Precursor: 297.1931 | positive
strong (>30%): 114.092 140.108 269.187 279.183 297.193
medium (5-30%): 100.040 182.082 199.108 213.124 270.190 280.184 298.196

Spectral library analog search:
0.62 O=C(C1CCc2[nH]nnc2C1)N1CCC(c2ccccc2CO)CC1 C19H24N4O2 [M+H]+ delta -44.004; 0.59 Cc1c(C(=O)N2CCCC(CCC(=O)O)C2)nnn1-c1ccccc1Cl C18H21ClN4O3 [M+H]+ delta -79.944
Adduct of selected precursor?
[M+H]+
What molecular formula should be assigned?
C14H24N4O3
Which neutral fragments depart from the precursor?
H2O (water) to 279.183
Annotation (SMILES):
COC1CC(CO)N(C(=O)c2cn(CCC(C)C)nn2)C1
Instrument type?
Bruker timsTOF Pro 2
CE:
20 eV
CCS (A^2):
174.6
